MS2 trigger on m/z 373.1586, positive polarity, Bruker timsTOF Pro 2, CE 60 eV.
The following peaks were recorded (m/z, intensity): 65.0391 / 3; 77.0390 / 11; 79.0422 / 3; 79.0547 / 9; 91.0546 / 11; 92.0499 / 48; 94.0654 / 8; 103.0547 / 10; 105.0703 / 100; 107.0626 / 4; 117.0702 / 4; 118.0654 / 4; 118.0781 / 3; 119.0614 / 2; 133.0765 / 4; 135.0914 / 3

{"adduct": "[M+H]+", "neutral_mass": "372.1508", "precursor_ion": "C20H25N2O3S+", "formula": "C20H24N2O3S", "rdbe": "10", "groups": "amide; sulfone; benzene ring; pyridine", "name": "N-(1,1-dioxo-1lambda6-thiolan-3-yl)-3-phenyl-N-[(pyridin-3-yl)methyl]butanamide", "smiles": "CC(CC(=O)N(Cc1cccnc1)C1CCS(=O)(=O)C1)c1ccccc1"}
